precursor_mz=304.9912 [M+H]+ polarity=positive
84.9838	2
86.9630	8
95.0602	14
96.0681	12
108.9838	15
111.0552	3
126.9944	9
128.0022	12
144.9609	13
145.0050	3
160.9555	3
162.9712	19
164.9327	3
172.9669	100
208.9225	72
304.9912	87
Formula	C11H10Cl2N2O2S
Precursor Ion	C11H11Cl2N2O2S+
Fragments	208.9225 C6H3Cl2O2S+, 108.9838 C6H2Cl+, 95.0602 C5H7N2+
Smiles	Cc1cc(C)n(S(=O)(=O)c2cc(Cl)ccc2Cl)n1
Instrument	Orbitrap ID-X
Collision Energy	merged NCE 20/30/60
